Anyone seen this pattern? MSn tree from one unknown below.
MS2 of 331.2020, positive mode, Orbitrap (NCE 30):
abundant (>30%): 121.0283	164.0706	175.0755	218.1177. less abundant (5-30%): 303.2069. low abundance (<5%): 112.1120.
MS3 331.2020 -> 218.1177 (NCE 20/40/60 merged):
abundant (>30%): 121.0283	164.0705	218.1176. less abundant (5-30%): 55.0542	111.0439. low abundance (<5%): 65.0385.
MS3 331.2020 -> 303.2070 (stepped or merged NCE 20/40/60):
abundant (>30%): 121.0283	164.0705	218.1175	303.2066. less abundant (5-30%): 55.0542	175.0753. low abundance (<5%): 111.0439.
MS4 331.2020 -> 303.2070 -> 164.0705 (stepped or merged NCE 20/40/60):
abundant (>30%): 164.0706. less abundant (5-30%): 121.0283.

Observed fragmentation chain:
C19H27N2O3+ -(C6H11NO)-> C13H16NO2+
C19H27N2O3+ -(CO)-> C18H27N2O2+ -(C9H17N)-> C9H10NO2+
adduct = [M+H]+
formula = C19H26N2O3
smiles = CC(C)CC1C(=O)NCCN1C(=O)c1ccc(OCC2CC2)cc1
